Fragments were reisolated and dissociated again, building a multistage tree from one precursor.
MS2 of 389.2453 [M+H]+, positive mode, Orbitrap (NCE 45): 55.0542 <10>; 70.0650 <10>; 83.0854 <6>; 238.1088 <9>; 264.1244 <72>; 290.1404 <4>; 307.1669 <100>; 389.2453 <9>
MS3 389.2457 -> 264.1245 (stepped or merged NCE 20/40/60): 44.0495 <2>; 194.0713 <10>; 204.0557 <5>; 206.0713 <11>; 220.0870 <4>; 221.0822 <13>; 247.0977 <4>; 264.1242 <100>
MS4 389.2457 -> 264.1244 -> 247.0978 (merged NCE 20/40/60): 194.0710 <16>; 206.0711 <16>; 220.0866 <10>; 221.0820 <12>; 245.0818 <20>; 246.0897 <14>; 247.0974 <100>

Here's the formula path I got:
C23H29N6+ -(C8H15N)-> C15H14N5+ -(H3N)-> C15H11N4+
Formula	C23H28N6
Smiles	c1cc2c(N3CCNCC3)nc(-c3ccnc(NC4CCCCC4)c3)cc2cn1
